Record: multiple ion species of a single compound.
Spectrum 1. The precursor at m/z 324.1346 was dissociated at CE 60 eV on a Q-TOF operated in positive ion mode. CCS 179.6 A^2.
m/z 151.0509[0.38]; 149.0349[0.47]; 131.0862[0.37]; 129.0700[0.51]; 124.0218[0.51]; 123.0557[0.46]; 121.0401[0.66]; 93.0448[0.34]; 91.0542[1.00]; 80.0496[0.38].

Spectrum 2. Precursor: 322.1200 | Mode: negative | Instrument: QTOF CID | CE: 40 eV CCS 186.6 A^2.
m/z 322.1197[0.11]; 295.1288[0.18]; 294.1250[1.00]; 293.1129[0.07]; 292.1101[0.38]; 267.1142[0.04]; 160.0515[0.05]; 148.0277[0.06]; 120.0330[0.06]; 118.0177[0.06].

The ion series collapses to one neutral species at 323.1273 from 324.1346 as [M+H]+; 323.1273 from 322.1200 as [M-H]-.
What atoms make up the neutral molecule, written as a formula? C18H17N3O3. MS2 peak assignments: from the [M-H]- precursor, 294.1250 C17H16N3O2-, 292.1101 C17H14N3O2-, 148.0277 C7H4N2O2-, 120.0330 C6H4N2O-, 118.0177 C6H2N2O-. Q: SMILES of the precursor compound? O=C(c1cnc2c(c1)NC(=O)CO2)N1CCC(c2ccccc2)C1.
